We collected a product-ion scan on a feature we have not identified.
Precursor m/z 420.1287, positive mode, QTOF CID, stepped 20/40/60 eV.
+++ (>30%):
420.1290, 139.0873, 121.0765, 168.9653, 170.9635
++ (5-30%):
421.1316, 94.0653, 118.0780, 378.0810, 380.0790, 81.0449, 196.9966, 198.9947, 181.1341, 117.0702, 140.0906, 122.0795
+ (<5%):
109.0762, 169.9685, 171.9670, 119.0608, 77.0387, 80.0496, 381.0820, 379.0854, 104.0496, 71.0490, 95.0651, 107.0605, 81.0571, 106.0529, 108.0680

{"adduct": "[M+H]+", "formula": "C20H26BrN3O2", "smiles": "CC(Cc1ccc(Br)cc1)NC(=O)C1CCOC1c1cnn(C(C)C)c1"}
